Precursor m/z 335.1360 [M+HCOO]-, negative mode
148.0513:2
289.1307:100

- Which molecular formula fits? C14H18N4O3
- formula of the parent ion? C15H19N4O5-
- Which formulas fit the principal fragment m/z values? 289.1307 C14H17N4O3-
- Name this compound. 2-[(2R)-2-(hydroxymethyl)pyrrolidin-1-yl]-N-(2-oxo-2,3-dihydro-1H-1,3-benzodiazol-5-yl)acetamide
- Compound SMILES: O=C(CN1CCCC1CO)Nc1ccc2[nH]c(=O)[nH]c2c1
- Which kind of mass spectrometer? Orbitrap ID-X
- Collision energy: 15% (normalized)
